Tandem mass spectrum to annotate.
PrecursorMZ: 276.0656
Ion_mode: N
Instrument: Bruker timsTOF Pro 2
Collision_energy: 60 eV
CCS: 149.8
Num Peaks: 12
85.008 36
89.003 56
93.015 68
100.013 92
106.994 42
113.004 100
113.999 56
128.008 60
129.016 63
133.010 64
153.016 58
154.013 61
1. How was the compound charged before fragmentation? [M-H]-
2. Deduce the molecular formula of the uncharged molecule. C12H11F4NO2
3. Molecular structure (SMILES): O=C(c1c(O)cc(F)cc1F)N(CC(F)F)C1CC1
4. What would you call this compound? N-cyclopropyl-N-(2,2-difluoroethyl)-2,4-difluoro-6-hydroxybenzamide
